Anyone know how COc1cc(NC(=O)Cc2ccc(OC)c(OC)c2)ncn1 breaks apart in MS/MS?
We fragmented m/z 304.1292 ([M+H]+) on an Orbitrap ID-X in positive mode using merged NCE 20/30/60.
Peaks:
dominant [> 30 %]: 85.0393 126.0660 [C5H8N3O+] 151.0752 [C9H11O2+] 304.1289 [C15H18N3O4+]
intermediate [5–30 %]: 59.0601 68.0127
minor [≤ 5 %]: 107.0489 [C7H7O+] 108.0566
